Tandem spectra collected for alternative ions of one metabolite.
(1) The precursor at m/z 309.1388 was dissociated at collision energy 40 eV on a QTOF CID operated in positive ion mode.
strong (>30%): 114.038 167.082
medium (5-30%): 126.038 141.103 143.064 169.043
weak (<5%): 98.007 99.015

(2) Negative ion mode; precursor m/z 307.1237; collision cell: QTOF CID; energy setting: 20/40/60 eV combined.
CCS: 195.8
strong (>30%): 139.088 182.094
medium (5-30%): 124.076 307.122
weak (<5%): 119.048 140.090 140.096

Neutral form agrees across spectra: 308.1315 from 309.1388 as [M+H]+; 308.1310 from 307.1237 as [M-H]-.
1. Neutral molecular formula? C14H20N4O2S
2. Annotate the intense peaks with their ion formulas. from the [M-H]- precursor, 182.094 C8H12N3O2-, 139.088 C7H11N2O-, 124.076 C7H10NO-
3. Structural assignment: CC(CNC(=O)Nc1cc(C(C)(C)C)on1)c1nccs1
4. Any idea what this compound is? 3-(5-tert-butyl-1,2-oxazol-3-yl)-1-[2-(1,3-thiazol-2-yl)propyl]urea
